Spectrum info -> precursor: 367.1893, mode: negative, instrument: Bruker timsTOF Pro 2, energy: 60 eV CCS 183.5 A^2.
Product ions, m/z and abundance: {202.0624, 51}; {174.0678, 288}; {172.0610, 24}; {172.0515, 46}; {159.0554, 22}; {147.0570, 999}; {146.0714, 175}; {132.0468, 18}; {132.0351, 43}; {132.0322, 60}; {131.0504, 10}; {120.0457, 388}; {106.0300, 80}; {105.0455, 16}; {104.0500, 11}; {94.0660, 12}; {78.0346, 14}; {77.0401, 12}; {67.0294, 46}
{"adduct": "[M-H]-", "neutral_mass": "368.1961", "precursor_ion": "C19H23N6O2-", "fragments": "202.0624 C10H8N3O2-, 174.0678 C9H8N3O-, 172.0515 C9H6N3O-, 147.0570 C8H7N2O-, 146.0714 C8H8N3-, 67.0294 C3H3N2-", "formula": "C19H24N6O2", "rdbe": "11", "groups": "amide, piperidine, pyrazole, pyrimidine", "smiles": "Cc1nc2cc(=O)[nH]n2c(C)c1CC(=O)N1CCC(Cn2cccn2)CC1"}
